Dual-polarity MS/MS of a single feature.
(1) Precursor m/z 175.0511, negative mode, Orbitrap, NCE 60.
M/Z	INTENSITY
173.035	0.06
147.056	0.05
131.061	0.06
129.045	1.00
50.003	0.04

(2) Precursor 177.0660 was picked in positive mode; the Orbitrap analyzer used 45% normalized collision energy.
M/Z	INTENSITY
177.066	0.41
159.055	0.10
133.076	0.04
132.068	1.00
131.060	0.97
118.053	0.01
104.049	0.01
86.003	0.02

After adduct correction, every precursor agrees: 176.0584 from 175.0511 as [M-H]-; 176.0587 from 177.0660 as [M+H]+.
Composition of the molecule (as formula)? C9H8N2O2
MS2 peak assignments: from the [M+H]+ precursor, 159.055 C9H7N2O+, 133.076 C8H9N2+, 132.068 C8H8N2+, 131.060 C8H7N2+
Molecular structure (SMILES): c12ccncc1[nH]cc2CC(=O)O
